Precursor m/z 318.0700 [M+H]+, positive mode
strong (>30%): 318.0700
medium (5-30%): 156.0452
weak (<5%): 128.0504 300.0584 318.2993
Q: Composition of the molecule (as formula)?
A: C15H12FN3O2S
Q: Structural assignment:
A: COc1ccc2sc(NC(=O)c3cc(C)c(F)cn3)nc2c1
Q: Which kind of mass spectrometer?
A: Orbitrap ID-X
Q: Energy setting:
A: 20% (normalized)
